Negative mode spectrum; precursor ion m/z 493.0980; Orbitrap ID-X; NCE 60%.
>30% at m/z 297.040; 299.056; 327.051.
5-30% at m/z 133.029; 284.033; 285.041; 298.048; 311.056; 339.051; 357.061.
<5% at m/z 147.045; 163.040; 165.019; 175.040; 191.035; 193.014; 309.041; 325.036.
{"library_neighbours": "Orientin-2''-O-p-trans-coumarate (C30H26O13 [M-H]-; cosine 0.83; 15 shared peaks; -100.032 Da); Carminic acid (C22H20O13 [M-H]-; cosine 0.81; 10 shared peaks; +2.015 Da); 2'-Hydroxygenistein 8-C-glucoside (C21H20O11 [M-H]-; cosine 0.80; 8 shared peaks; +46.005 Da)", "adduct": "[M+HCOO]-", "formula": "C21H20O11", "fragments": "357.061 C18H13O8-, 339.051 C18H11O7-, 327.051 C17H11O7-, 299.056 C16H11O6-, 298.048 C16H10O6-, 297.040 C16H9O6-, 285.041 C15H9O6-, 284.033 C15H8O6-", "class": "Flavonoid glycosides", "np_class": "Shikimates and Phenylpropanoids > Flavonoids > Flavones", "groups": "phenol, alcohol, benzene ring", "smiles": "O=c1cc(-c2ccc(O)c(O)c2)oc2c(C3OC(CO)C(O)C(O)C3O)c(O)cc(O)c12", "name": "Orientin"}
